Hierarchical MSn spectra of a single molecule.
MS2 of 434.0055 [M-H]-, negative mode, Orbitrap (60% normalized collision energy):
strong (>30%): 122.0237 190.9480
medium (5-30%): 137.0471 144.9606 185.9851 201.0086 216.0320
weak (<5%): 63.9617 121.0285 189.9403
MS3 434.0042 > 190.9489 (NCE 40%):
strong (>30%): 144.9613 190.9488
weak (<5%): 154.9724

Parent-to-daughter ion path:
C17H18Cl2NO4S2- -(C10H13NO4S)-> C7H5Cl2S-
What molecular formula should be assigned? C17H19Cl2NO4S2. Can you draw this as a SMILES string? COc1ccc(S(=O)(=O)NCCSCc2ccc(Cl)cc2Cl)cc1OC. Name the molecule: N-{2-[(2,4-dichlorobenzyl)sulfanyl]ethyl}-3,4-dimethoxybenzenesulfonamide.
